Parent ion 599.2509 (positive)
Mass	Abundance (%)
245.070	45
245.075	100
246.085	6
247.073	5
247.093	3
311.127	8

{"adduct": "[2M+Na]+", "formula": "C16H20N2OS", "smiles": "C12C=CC(C1)C(C(=O)NC(c1ncc(C)s1)C1CC1)C2", "instrument": "Bruker timsTOF Pro 2", "collision_energy": "60 eV"}
